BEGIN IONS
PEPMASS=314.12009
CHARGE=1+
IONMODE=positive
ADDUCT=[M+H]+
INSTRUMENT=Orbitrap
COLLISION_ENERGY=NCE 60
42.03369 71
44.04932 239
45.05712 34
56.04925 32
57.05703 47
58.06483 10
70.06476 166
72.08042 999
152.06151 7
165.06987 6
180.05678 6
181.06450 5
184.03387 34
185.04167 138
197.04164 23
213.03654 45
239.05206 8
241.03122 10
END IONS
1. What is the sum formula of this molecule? C18H19NO2S
2. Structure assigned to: 7-[2-(dimethylamino)ethoxy]dibenzo[b,f]thiepin-10(11H)-one
3. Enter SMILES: CN(C)CCOc1ccc2c(c1)Sc1ccccc1CC2=O
